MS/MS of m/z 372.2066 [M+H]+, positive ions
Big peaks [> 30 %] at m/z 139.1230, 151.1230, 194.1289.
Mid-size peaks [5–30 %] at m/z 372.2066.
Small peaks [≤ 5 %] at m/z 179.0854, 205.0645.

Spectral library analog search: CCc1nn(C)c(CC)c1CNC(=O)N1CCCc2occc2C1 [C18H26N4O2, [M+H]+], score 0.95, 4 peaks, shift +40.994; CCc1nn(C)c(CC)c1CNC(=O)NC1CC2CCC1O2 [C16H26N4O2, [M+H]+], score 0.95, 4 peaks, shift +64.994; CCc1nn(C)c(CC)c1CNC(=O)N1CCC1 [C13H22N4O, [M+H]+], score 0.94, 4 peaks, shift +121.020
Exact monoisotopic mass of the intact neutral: 371.1991
Formulas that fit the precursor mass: C16H29N5O3S (+0.6 ppm), C24H25N3O (-1.2 ppm), C14H31FN3O5P (+2.1 ppm), C9H23F6N9 (+3.4 ppm); 25 CHNOPSFCl formulas within 5 ppm
State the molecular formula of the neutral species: C16H29N5O3S
Determine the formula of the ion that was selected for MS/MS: C16H30N5O3S+
Exercise: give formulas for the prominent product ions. 194.1289 C10H16N3O+; 151.1230 C9H15N2+; 139.1230 C8H15N2+
Structure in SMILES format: CCc1nn(C)c(CC)c1CNC(=O)N1CCC(CS(N)(=O)=O)CC1
Instrument: Orbitrap ID-X
Collision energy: NCE 30
